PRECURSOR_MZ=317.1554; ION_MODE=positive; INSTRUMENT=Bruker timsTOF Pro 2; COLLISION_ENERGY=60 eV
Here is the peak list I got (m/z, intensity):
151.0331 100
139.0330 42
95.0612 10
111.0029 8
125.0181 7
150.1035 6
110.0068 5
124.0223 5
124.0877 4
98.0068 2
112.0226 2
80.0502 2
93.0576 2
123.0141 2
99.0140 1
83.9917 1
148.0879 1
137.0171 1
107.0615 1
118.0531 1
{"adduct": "[M+H]+", "formula": "C15H20N6S", "fragments": "151.0331 C7H7N2S+; 150.1035 C8H12N3+; 139.0330 C6H7N2S+; 125.0181 C5H5N2S+; 95.0612 C5H7N2+", "smiles": "CCc1nc2n(n1)CC(NCc1c(C)nc3sccn13)CC2"}
